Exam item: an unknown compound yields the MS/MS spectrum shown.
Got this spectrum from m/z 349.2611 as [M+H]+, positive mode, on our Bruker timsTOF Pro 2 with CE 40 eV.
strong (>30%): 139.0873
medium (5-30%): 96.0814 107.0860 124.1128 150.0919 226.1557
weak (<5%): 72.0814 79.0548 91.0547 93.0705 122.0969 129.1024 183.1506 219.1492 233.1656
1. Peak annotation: 226.1557 C11H20N3O2+; 219.1492 C13H19N2O+; 150.0919 C9H12NO+; 139.0873 C7H11N2O+; 124.1128 C8H14N+; 107.0860 C8H11+; 96.0814 C6H10N+; 79.0548 C6H7+
2. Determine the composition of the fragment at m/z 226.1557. C11H20N3O2+
3. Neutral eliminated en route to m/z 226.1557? C8H13N
4. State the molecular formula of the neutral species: C19H32N4O2
5. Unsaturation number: 6
6. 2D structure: CCCNC(=O)CN1CCC(NC(=O)N2CC3CC=CCC3C2)CC1
